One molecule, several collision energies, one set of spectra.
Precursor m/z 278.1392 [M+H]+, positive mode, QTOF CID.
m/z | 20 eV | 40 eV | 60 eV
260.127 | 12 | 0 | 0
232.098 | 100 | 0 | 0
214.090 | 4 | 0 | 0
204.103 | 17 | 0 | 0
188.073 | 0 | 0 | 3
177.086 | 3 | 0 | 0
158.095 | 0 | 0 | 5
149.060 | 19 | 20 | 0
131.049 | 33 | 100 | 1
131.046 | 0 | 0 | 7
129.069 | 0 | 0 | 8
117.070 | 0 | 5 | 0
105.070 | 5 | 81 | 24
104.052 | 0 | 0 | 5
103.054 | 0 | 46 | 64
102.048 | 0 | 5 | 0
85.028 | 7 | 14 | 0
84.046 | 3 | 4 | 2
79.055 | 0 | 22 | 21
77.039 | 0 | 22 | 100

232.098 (C13H14NO3+) rules the low-energy spectrum, and 77.039 (C6H5+) rules the high-energy one.
1. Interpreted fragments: 232.098 C13H14NO3+, 204.103 C12H14NO2+, 149.060 C9H9O2+, 131.049 C9H7O+, 105.070 C8H9+, 103.054 C8H7+, 85.028 C4H5O2+, 79.055 C6H7+
2. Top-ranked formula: C15H19NO4
3. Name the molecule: 4-{2-[(2-ethoxycyclopropyl)formamido]ethyl}benzoic acid
4. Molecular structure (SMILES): CCOC1CC1C(=O)NCCc1ccc(C(=O)O)cc1
